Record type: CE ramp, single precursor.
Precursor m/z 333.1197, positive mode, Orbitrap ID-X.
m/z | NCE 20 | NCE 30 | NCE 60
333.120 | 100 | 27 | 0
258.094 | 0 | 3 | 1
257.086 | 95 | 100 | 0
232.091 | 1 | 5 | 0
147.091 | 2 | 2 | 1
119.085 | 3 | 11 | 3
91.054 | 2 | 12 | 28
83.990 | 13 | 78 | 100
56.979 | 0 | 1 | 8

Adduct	[M+H]+
Formula	C16H20N4S2
Smiles	CCCSCc1nnc2sc(C(CC)c3ccccc3)nn12
